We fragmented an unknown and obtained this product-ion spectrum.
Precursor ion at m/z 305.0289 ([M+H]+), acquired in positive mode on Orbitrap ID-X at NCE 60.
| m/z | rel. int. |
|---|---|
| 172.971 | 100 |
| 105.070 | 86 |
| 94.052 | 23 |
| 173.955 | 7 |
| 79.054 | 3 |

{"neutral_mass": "304.0211", "precursor_ion": "C14H14BrN2O+", "formula": "C14H13BrN2O", "smiles": "Cc1ccccc1CC(=O)Nc1ccc(Br)cn1"}
